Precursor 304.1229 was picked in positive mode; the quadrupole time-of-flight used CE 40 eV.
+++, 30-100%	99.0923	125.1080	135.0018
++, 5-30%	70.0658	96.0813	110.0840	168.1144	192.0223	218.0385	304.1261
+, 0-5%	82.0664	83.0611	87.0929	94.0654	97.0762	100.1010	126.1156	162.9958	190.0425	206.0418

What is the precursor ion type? [M+H]+
Give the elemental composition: C14H17N5OS
Peak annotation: 168.1144 C8H14N3O+, 135.0018 C6H3N2S+, 125.1080 C7H13N2+, 110.0840 C6H10N2+, 99.0923 C5H11N2+, 96.0813 C6H10N+, 83.0611 C4H7N2+, 70.0658 C4H8N+
Calc. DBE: 9
Putative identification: N-({1,4-diazabicyclo[2.2.2]octan-2-yl}methyl)thieno[3,2-d]pyrimidine-4-carboxamide
Any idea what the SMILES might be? O=C(NCC1CN2CCN1CC2)c1ncnc2ccsc12
